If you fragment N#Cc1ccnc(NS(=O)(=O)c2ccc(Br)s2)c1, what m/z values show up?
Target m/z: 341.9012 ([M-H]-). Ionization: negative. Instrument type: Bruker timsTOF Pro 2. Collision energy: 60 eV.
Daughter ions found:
strong (>30%): 78.919
medium (5-30%): 80.979 94.984 94.987 115.030 116.024 166.041 197.004
Ion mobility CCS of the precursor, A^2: 161.5
